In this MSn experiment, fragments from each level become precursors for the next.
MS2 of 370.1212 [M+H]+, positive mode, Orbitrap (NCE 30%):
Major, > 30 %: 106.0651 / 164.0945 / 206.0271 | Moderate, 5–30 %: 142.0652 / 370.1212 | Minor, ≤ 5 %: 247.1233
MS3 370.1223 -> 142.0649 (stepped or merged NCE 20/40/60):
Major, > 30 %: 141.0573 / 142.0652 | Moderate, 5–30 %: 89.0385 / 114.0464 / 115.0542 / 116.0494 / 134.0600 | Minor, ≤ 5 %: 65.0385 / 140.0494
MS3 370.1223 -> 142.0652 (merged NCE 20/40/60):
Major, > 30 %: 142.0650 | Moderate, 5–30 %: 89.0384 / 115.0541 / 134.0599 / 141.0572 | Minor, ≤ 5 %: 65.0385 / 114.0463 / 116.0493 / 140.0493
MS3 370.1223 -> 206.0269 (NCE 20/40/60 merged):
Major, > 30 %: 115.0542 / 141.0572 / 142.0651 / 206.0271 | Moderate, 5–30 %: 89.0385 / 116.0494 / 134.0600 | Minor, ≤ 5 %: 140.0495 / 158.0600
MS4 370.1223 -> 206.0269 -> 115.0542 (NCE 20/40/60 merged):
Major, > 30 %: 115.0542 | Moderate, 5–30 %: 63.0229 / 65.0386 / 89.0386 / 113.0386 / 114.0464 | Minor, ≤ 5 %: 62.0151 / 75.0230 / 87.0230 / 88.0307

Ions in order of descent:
C19H20N3O3S+ -(C9H12N2O3S)-> C10H8N+
C19H20N3O3S+ -(C9H12N2O3S)-> C10H8N+
C19H20N3O3S+ -(C9H12N2O)-> C10H8NO2S+
1. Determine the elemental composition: C19H19N3O3S
2. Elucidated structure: CNC(=O)Cc1ccc(NS(=O)(=O)c2c(C)ccc3cccnc23)cc1
